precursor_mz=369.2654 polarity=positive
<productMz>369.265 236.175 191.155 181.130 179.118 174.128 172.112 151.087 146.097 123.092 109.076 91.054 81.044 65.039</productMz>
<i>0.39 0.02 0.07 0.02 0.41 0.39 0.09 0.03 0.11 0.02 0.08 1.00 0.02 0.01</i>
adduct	[M+H]+
candidate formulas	C22H32N4O (+1.4 ppm), C21H37ClN2O (-3.6 ppm), C19H36N4OS (-7.8 ppm), C15H37N4O4P (+7.8 ppm), C22H37FOS (+8.7 ppm); 23 CHNOPSFCl formulas within 10 ppm
formula	C22H32N4O
precursor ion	C22H33N4O+
fragments	191.155 C12H19N2+; 179.118 C10H15N2O+; 174.128 C12H16N+; 172.112 C12H14N+; 151.087 C8H11N2O+; 146.097 C10H12N+; 109.076 C6H9N2+; 91.054 C7H7+
smiles	CCn1cc(C2OCCCC2NC2CCN(Cc3ccccc3)CC2)cn1
instrument	Bruker timsTOF Pro 2
collision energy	stepped 20/40/60 eV
ccs	189.1
